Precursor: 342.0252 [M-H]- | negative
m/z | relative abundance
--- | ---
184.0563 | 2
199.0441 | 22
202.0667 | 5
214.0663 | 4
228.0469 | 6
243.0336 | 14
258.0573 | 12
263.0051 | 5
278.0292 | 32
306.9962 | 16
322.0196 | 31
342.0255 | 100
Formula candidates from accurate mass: C14H11F2NO5S (-0.4 ppm), C16H13Cl2F2NO (-5.1 ppm), C17H11ClFN3S (-6.3 ppm), C18H11F2NS2 (+6.9 ppm), C13H12F2N3O2PS (-9.1 ppm); 109 CHNOPSFCl formulas within 10 ppm
Anyone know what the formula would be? C14H11F2NO5S
Which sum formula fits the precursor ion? C14H10F2NO5S-
Annotated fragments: 322.0196 C14H9FNO5S-; 306.9962 C13H6FNO5S-; 278.0292 C13H9FNO3S-
What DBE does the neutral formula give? 9
Moieties: carboxylic acid; methoxy; aniline nitrogen; sulfonamide; benzene ring; aryl fluoride
Title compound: 4-(2,4-difluoro-6-methoxybenzenesulfonamido)benzoic acid
Q: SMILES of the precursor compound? COc1cc(F)cc(F)c1S(=O)(=O)Nc1ccc(C(=O)O)cc1
Instrument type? Bruker timsTOF Pro 2
Energy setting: 20 eV
Collision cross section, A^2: 169.3
